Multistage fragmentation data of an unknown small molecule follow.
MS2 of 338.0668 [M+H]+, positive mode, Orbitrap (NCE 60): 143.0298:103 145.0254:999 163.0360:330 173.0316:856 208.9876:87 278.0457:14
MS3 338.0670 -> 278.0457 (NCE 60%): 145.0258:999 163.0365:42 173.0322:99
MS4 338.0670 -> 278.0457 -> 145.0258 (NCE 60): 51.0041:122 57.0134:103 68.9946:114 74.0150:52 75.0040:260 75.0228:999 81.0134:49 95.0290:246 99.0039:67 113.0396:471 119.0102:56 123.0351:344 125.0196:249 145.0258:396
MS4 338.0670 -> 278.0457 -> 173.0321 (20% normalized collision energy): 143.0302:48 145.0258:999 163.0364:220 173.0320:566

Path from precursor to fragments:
C13H15F3NO4S+ -(C2H4O2)-> C11H11F3NO2S+ -(C4H7NO2S)-> C7H4F3+
{"formula": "C13H14F3NO4S", "smiles": "O=C(O)CC1CCCN1S(=O)(=O)c1cccc(C(F)(F)F)c1"}
